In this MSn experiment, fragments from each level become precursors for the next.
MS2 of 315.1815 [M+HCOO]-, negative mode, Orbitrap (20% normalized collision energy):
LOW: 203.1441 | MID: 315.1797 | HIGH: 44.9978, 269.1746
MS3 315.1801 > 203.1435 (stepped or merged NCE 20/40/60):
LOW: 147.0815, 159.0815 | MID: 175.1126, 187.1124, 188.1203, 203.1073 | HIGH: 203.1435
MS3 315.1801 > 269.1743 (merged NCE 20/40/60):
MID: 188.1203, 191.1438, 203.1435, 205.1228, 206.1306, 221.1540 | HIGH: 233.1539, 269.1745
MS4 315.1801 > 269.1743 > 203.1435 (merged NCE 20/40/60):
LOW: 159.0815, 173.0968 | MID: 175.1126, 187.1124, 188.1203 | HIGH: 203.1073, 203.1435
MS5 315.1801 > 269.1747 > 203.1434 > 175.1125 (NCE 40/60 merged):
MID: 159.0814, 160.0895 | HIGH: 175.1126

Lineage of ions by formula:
C16H27O6- -(C2H8O5)-> C14H19O-
C16H27O6- -(CH2O2)-> C15H25O4- -(CH6O3)-> C14H19O- -(C2H4)-> C12H15O-
Q: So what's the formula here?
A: C15H26O4
Q: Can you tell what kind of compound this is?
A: Alcohols and polyols
Q: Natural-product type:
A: Terpenoids; Sesquiterpenoids
Q: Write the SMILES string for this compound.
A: CC1(C)CCCC2(C)C1C(O)C=C(CO)C2(O)CO
Q: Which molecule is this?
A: 12-Hydroxy-6-epi-albrassitriol
